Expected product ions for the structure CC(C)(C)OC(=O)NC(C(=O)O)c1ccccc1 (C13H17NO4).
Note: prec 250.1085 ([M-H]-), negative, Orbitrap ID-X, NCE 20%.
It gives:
+ [<5%] at m/z 148.039 [C8H6NO2-].
++ [5-30%] at m/z 57.034 [C3H5O-], 57.993 [CNO2-], 90.034, 102.034 [C7H4N-], 118.029 [C7H4NO-], 149.047 [C8H7NO2-], 150.055 [C8H8NO2-], 176.034 [C9H6NO3-], 206.117 [C12H16NO2-].
+++ [>30%] at m/z 41.998 [CNO-], 73.065 [C4H9O-], 104.050 [C7H6N-], 132.044 [C8H6NO-].
